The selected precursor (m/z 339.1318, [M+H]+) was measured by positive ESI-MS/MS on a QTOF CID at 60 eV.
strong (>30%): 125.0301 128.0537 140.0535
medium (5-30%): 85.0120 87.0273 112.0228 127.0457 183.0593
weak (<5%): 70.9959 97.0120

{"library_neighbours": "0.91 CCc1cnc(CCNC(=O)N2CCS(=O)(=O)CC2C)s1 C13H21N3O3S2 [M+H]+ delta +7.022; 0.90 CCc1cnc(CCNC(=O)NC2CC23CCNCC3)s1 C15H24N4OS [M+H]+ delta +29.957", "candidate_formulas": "C10H17F3N8S (-1.1 ppm), C14H27ClN2OS2 (-2.4 ppm), C15H22N4OS2 (+3.0 ppm); 71 CHNOPSFCl formulas within 10 ppm", "formula": "C15H22N4OS2", "fragments": "140.0535 C7H10NS+, 128.0537 C6H10NS+, 127.0457 C6H9NS+, 125.0301 C6H7NS+, 112.0228 C5H6NS+", "groups": "urea, thiazole", "smiles": "C(C)c1cnc(CCNC(=O)NC(C)(C)c2nc(C)cs2)s1"}
